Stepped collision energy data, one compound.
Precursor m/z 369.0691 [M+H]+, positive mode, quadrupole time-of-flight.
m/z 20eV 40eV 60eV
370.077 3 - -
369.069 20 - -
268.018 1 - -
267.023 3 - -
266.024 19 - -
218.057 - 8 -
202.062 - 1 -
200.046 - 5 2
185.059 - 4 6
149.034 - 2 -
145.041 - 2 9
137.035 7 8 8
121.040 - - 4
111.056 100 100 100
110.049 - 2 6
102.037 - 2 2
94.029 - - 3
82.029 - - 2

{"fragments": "266.024 C10H8N3O4S+; 111.056 C5H7N2O+", "formula": "C14H16N4O4S2", "smiles": "[nH]1cc(S(=O)(=O)N2CCSCC2)cc1C(=O)Nc1cnccc1O"}
